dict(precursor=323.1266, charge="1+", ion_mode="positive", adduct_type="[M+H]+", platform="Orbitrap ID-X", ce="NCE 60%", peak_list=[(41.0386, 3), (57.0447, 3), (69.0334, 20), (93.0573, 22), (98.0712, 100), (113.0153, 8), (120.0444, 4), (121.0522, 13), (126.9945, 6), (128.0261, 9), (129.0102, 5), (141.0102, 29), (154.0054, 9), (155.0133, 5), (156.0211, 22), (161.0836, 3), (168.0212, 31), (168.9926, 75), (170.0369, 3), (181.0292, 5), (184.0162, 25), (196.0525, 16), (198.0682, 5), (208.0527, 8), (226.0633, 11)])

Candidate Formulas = C15H19ClN4O2 (-1.0 ppm), C18H20F2OS (-3.0 ppm), C10H19ClF4N4O (+3.0 ppm), C11H20FN4O4P (-4.0 ppm); 31 CHNOPSFCl formulas within 5 ppm
Formula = C15H19ClN4O2
Smiles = COc1ccc(Cl)cc1NC(=O)C(C)Cn1nc(C)nc1C
